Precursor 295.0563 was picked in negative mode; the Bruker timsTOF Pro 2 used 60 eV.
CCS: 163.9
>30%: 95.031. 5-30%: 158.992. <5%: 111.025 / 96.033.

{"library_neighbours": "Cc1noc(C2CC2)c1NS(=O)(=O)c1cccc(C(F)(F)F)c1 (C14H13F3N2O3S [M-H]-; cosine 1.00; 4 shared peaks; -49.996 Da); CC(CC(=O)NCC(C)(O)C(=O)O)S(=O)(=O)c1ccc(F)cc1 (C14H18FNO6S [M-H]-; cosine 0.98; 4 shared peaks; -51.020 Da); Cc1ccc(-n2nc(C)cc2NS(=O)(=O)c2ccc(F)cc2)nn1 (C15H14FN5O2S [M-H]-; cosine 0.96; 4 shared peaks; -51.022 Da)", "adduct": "[M-H]-", "candidate_formulas": "C9H16ClF3O5 (-0.9 ppm), C13H13FN2O3S (+1.6 ppm), C6H13F4N4O3P (-8.7 ppm); 60 CHNOPSFCl formulas within 10 ppm", "formula": "C13H13FN2O3S", "fragments": "158.992 C6H4FO2S-; 95.031 C6H4F-", "smiles": "COc1ccc(NS(=O)(=O)c2ccc(F)cc2)c(C)n1"}
